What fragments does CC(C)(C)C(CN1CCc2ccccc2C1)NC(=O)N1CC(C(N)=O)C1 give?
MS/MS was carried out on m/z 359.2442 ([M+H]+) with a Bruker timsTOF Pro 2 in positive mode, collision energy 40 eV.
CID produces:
(119.086,17)[C9H11+] (143.001,15) (146.097,25)[C10H12N+] (155.118,65)[C8H15N2O+] (160.112,11)[C11H14N+] (203.118,23)[C12H15N2O+] (226.155,46)[C11H20N3O2+] (259.181,100)[C16H23N2O+]
